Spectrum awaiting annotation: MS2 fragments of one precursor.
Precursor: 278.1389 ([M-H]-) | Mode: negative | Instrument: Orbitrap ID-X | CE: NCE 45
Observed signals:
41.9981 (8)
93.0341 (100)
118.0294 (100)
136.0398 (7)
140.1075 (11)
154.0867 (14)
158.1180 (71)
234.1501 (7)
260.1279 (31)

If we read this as [M-H]-, the neutral should be 278.1389 + 1.0073 = 279.1462 Da.
For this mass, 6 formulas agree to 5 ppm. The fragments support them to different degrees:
C9H22N5O3P +0.5 ppm, 58%
C8H18FN7O3 +2.4 ppm, 58%
C15H21NO4 -3.2 ppm, 98%
Looks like C15H21NO4 is the answer: fragments fit, -3.2 ppm, RDBE 6.
Proposed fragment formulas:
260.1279 C15H18NO3-, loss of water (H2O)
158.1180 C8H16NO2-, loss of C7H4O2
140.1075 C8H14NO-, loss of C7H6O3
118.0294 C7H4NO-, loss of C8H16O3
93.0341 C6H5O-, loss of C9H15NO3
Observed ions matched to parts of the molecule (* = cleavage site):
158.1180 *NCCCCCCCC(=O)O
118.0294 *NC(=O)c1ccccc1*
93.0341 *c1ccccc1O
The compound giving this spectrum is Salcaprozic acid, C15H21NO4, SMILES O=C(O)CCCCCCCNC(=O)c1ccccc1O.
